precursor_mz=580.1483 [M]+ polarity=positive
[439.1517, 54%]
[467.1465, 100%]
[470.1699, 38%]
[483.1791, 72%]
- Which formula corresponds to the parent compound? C23H26FN6O9P
- What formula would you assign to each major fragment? 483.1791 C23H24FN6O5+
- Assign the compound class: Benzenoids > Benzene and substituted derivatives > Aniline and substituted anilines
- Which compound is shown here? Fostamatinib
- Structure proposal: COc1cc(Nc2ncc(F)c(Nc3ccc4c(n3)N(COP(=O)(O)O)C(=O)C(C)(C)O4)n2)cc(OC)c1OC
- Instrument: Orbitrap ID-X
- Collision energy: 30% (normalized)
